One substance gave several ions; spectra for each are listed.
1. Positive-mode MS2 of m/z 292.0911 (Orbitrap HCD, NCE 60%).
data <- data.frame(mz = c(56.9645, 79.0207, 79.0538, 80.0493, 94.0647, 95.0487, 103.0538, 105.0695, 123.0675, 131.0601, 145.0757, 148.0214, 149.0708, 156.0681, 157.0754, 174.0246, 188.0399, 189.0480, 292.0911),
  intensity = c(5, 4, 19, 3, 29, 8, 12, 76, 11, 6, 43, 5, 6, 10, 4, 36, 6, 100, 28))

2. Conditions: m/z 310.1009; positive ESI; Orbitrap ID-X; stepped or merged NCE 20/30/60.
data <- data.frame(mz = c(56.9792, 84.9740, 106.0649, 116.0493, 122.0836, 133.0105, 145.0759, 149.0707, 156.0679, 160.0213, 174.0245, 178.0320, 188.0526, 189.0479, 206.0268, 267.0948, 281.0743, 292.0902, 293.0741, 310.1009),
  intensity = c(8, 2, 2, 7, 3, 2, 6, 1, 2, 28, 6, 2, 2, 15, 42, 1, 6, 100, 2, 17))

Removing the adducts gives 327.1050 from 292.0911 as [M+H-2H2O]+; 327.1042 from 310.1009 as [M+H-H2O]+.
1. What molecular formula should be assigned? C17H17N3O2S
2. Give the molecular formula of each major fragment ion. from the [M+H-H2O]+ precursor, 292.0902 C17H14N3S+; 281.0743 C16H13N2OS+; 189.0479 C10H9N2S+; 174.0245 C9H6N2S+; 160.0213 C9H6NS+
3. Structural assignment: Cn1cccc1C(O)CNC(=O)c1csc(-c2ccccc2)n1
